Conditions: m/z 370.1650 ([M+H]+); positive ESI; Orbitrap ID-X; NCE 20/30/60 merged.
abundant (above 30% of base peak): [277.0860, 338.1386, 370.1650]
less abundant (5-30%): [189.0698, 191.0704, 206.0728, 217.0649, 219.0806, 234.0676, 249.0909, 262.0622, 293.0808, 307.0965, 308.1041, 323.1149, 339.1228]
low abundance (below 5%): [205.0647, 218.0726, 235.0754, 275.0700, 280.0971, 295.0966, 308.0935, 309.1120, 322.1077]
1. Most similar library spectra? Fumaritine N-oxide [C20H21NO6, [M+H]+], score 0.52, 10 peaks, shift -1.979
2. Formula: C21H23NO5
3. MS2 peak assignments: 339.1228 C20H19O5+, 338.1386 C20H20NO4+, 307.0965 C19H15O4+, 277.0860 C18H13O3+, 262.0622 C17H10O3+, 249.0909 C17H13O2+, 234.0676 C16H10O2+, 217.0649 C16H9O+
4. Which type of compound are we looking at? Organoheterocyclic compounds / Benzazepines
5. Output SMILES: COc1cc2c(cc1O)C1(OC)Cc3ccc4c(c3C1N(C)CC2)OCO4
6. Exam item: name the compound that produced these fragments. Fumaritridine
